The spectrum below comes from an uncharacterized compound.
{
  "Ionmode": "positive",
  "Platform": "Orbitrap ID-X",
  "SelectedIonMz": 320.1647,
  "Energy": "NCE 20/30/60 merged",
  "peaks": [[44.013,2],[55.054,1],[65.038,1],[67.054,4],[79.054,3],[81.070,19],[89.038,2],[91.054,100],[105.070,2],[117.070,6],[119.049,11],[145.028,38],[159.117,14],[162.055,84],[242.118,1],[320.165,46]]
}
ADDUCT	[M+H]+
FORMULA	C21H21NO2
SMILES	O=C(NCC1(c2ccccc2)CCCC1)c1cc2ccccc2o1
